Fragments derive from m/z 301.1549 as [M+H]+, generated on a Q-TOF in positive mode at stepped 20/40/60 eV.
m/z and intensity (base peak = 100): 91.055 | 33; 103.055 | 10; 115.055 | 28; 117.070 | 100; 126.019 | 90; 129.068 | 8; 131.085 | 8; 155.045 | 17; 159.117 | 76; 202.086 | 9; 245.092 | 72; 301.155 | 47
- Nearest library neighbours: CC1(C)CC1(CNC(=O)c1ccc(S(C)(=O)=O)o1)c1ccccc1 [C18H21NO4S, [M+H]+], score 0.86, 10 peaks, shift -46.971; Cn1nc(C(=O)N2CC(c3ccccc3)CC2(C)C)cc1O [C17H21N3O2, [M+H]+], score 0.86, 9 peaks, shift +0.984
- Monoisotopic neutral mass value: 300.1474
- Candidate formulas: C9H22ClFN6O2 (-0.2 ppm), C17H20N2O3 (+0.8 ppm), C15H22F2N2S (+1.5 ppm); 33 CHNOPSFCl formulas within 10 ppm
- Top-ranked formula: C17H20N2O3
- Composition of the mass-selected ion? C17H21N2O3+
- Which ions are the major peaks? 245.092 C13H13N2O3+, 159.117 C12H15+, 155.045 C6H7N2O3+, 126.019 C5H4NO3+, 117.070 C9H9+, 115.055 C9H7+, 103.055 C8H7+, 91.055 C7H7+
- Notable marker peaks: 91.055 = benzyl/tropylium
- What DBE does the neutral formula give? 9
- Best-matching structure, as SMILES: COc1cc(C(=O)N2CC(c3ccccc3)CC2(C)C)on1
